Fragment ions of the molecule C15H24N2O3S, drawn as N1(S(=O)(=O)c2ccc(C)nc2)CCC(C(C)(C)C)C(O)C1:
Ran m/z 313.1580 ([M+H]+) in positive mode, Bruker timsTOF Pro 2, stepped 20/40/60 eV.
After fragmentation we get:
intense | 313.1587 [C15H25N2O3S+], 156.1387 [C9H18NO+]
moderate | 93.0578 [C6H7N+], 94.0654 [C6H8N+], 138.1282 [C9H16N+], 82.0657 [C5H8N+], 110.0604, 158.0275 [C6H8NO2S+], 100.0763 [C5H10NO+], 92.0501 [C6H6N+], 295.1481 [C15H23N2O2S+]
faint | 109.0527, 110.0970 [C7H12N+], 80.0500 [C5H6N+]
